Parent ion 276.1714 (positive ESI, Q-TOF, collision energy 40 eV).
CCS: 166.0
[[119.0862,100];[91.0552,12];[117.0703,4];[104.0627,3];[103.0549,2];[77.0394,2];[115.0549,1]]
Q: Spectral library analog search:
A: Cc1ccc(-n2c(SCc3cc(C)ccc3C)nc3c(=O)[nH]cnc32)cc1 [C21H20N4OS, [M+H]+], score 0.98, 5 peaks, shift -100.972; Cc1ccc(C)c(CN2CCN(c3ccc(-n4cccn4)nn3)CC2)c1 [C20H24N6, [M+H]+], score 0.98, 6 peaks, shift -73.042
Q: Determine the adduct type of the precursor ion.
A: [M+H]+
Q: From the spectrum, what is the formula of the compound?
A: C15H21N3O2
Q: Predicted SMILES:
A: Cc1ccc(CN2CC(C(N)=O)C(C(N)=O)C2)c(C)c1
